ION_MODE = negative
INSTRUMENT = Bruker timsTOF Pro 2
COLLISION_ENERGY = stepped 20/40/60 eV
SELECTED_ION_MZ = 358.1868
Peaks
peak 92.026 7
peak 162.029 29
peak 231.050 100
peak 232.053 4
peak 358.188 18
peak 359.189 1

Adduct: [M-H]-
Formula: C16H24F3N5O
Smiles: CC1(C)CCCN(C(=O)NCCNc2nccc(C(F)(F)F)n2)CC1
